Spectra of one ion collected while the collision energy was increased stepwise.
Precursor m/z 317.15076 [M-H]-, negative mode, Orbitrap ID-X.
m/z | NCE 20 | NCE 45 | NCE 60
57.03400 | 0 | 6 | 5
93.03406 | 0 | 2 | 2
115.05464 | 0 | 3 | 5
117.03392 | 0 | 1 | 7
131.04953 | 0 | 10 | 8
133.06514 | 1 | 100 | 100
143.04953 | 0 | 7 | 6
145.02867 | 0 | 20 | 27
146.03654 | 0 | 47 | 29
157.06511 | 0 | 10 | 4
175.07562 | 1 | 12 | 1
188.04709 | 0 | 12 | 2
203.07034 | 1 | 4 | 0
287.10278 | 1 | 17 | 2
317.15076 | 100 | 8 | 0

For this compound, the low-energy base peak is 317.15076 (C17H21N2O4-) and the high-energy base peak is 133.06514 (C9H9O-).
{"formula": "C17H22N2O4", "smiles": "COc1ccccc1C1C(C(C)=O)=C(O)C(=O)N1CCN(C)C", "name": "4-acetyl-1-[2-(dimethylamino)ethyl]-3-hydroxy-5-(2-methoxyphenyl)-1,5-dihydro-2H-pyrrol-2-one"}
